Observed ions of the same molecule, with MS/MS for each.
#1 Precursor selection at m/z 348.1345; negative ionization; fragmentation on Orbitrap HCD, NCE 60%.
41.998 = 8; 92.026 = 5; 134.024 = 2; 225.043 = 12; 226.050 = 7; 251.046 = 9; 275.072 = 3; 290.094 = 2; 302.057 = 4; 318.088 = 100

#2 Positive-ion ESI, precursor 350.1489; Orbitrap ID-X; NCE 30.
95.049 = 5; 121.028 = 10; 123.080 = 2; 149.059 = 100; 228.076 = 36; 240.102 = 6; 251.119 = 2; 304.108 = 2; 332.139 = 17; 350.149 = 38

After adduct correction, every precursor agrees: 349.1418 from 348.1345 as [M-H]-; 349.1416 from 350.1489 as [M+H]+.
Neutral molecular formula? C20H19N3O3. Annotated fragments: from the [M-H]- precursor, 318.088 C18H12N3O3-; 226.050 C13H8NO3-; 225.043 C13H7NO3-; 41.998 CNO-. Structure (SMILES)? CCOc1ccc(C(=O)Nc2ccc(Oc3ccc(C)nn3)cc2)cc1.
